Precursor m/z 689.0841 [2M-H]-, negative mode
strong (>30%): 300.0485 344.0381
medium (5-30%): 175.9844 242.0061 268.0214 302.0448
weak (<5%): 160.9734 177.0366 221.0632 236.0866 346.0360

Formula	C12H15N3O5S2
Smiles	COCCn1ccc(NS(=O)(=O)c2cc(C)c(C(=O)O)s2)n1
Name	5-{[1-(2-methoxyethyl)-1H-pyrazol-3-yl]sulfamoyl}-3-methylthiophene-2-carboxylic acid
Instrument	Bruker timsTOF Pro 2
Collision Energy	20/40/60 eV combined
Ccs	237.2
